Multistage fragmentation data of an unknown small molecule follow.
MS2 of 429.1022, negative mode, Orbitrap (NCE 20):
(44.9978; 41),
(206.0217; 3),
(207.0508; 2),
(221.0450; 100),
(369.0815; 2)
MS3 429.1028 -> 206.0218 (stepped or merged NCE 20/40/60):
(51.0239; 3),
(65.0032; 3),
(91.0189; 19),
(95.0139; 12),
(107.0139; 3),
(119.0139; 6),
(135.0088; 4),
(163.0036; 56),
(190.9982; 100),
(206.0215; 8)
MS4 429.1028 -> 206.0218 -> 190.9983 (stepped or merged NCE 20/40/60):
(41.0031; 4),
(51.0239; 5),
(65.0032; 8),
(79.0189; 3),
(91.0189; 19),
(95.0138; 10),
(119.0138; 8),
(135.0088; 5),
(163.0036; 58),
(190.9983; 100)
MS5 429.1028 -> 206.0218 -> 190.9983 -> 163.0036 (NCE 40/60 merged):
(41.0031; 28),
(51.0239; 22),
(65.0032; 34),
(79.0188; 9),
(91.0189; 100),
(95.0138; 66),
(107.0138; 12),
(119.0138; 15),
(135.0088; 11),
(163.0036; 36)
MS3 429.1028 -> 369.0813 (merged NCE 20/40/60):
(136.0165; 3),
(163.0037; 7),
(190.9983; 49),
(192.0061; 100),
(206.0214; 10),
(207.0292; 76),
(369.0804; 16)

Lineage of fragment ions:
C18H21O12- -(C8H15O7)-> C10H6O5- -(CH3)-> C9H3O5- -(CO)-> C8H3O4-
C18H21O12- -(C2H4O2)-> C16H17O10-
Adduct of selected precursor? [M+HCOO]-
Chemical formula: C17H20O10
Structural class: Coumarin glycosides
Any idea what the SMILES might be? COc1cc2ccc(=O)oc2c(OC2OC(CO)C(O)C(O)C2O)c1OC
Name: 6,7-dimethoxy-8-[(2S,3R,4S,5S,6R)-3,4,5-trihydroxy-6-(hydroxymethyl)oxan-2-yl]oxychromen-2-one
Reported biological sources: Salsola laricifolia
